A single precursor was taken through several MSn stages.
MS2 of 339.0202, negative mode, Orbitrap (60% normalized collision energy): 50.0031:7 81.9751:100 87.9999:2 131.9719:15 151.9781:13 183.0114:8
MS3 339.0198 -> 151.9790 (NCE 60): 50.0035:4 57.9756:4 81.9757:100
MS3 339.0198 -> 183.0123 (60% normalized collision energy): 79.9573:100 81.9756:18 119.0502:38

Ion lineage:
C10H10F3N4O2S2- -(C6H9N3O2S)-> C4HF3NS-
1. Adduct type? [M-H]-
2. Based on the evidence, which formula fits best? C10H11F3N4O2S2
3. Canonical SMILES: s1cc(C(F)(F)F)nc1CNS(=O)(=O)c1c(C)cnn1C
